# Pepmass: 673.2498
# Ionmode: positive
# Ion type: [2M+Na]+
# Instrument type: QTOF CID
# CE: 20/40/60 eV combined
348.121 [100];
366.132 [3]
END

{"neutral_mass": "325.1314", "formula": "C19H19NO4", "fragments": "348.121 C19H19NNaO4+"}
